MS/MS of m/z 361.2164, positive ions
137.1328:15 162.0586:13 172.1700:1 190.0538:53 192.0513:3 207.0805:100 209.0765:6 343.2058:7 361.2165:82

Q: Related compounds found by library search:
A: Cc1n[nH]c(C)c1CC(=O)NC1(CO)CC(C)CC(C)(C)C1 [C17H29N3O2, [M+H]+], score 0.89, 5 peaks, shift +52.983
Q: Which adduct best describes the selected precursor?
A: [M+H]+
Q: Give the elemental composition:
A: C17H32N2O4S
Q: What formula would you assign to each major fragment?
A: 190.0538 C7H12NO3S+; 162.0586 C6H12NO2S+; 137.1328 C10H17+
Q: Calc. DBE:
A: 3
Q: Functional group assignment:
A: amide, alcohol, sulfonamide, piperidine
Q: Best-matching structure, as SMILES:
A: CC1CC(C)(C)CC(CO)(NC(=O)C2CCN(S(C)(=O)=O)CC2)C1
Q: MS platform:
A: Bruker timsTOF Pro 2
Q: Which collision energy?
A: 20 eV
Q: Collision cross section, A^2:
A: 177.4
